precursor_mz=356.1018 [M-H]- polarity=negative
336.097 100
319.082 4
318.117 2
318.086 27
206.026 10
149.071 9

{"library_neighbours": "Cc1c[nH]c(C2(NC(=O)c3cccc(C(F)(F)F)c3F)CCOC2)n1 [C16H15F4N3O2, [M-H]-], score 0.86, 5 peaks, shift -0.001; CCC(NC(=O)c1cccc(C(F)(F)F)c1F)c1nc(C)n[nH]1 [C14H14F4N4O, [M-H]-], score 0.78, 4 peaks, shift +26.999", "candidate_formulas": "C13H22ClF2N3O2S (+0.4 ppm), C16H15F4N3O2 (-2.7 ppm), C11H16ClN9O3 (+7.3 ppm), C12H24ClN3O5S (-9.6 ppm); 93 CHNOPSFCl formulas within 10 ppm", "formula": "C16H15F4N3O2", "smiles": "Cc1c[nH]c(C2(NC(=O)c3cc(C(F)(F)F)ccc3F)CCOC2)n1", "name": "2-fluoro-N-[3-(4-methyl-1H-imidazol-2-yl)oxolan-3-yl]-5-(trifluoromethyl)benzamide", "instrument": "Bruker timsTOF Pro 2", "collision_energy": "20 eV", "ccs": "183.5"}
